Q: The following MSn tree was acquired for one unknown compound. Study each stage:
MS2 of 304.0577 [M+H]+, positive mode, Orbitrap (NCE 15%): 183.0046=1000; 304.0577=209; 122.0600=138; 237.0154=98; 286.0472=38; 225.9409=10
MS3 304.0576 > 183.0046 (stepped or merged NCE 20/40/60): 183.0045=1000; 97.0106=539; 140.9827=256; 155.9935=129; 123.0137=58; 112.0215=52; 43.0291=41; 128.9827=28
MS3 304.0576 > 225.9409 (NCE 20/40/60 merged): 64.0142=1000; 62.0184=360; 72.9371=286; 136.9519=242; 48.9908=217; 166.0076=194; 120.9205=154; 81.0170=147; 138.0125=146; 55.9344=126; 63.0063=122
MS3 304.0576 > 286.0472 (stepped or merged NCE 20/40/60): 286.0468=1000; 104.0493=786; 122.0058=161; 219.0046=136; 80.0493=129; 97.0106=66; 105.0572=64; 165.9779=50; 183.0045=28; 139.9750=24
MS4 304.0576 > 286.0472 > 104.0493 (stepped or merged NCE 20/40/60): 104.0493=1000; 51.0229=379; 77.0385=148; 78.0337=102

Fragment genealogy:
C14H14N3OS2+ -(C7H7NO)-> C7H7N2S2+
C14H14N3OS2+ -(H2O)-> C14H12N3S2+ -(C7H6N2S2)-> C7H6N+
1. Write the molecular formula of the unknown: C14H13N3OS2
2. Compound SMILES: O=C(CCn1cccc1)Nc1nc(-c2cccs2)cs1
